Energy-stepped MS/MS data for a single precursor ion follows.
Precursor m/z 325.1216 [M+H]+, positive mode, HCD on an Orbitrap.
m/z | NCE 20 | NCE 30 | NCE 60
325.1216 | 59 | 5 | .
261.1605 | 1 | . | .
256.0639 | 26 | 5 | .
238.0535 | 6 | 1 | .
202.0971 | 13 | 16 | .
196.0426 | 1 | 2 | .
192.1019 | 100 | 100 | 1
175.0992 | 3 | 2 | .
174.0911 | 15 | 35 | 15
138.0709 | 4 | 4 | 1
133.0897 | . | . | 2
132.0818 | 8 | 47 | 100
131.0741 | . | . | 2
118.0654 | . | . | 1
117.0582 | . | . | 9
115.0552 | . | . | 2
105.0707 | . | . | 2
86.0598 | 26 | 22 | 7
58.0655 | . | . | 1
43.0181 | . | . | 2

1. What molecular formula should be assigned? C15H20N2O4S
2. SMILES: CC(=O)N1CCc2cc(C)c(S(=O)(=O)N3CCOCC3)cc21
3. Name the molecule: 1-[5-METHYL-6-(MORPHOLINE-4-SULFONYL)-2,3-DIHYDRO-1H-INDOL-1-YL]ETHAN-1-ONE
